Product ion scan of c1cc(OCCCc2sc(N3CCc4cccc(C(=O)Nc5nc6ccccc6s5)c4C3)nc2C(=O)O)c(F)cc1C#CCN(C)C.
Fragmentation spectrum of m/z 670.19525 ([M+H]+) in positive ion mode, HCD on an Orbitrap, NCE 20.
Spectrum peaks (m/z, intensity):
Dominant (>30%): 58.06484 [C3H8N+]
Intermediate (5-30%): 310.10113
Minor (<5%): 625.13629 [C33H26FN4O4S2+], 670.19550 [C35H33FN5O4S2+]
